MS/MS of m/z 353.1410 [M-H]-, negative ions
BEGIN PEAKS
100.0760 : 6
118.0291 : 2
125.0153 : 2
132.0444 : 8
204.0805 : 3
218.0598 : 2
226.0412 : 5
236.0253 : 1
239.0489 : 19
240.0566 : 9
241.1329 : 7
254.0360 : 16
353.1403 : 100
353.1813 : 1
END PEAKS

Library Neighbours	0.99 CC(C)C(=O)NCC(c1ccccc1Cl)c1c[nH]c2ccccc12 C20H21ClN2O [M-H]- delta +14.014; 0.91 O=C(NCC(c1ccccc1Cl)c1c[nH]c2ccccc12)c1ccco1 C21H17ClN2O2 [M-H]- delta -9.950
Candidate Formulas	C14H22N6O3S (+2.4 ppm), C13H27ClN4O3S (-2.7 ppm), C21H23ClN2O (-4.6 ppm); 37 CHNOPSFCl formulas within 5 ppm
Formula	C21H23ClN2O
Precursor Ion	C21H22ClN2O-
Class	Indoles and derivatives / Indoles
Smiles	c12ccccc1[nH]cc2C(CNC(=O)CC(C)C)c1ccccc1Cl
Instrument	Orbitrap ID-X
Collision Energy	NCE 20
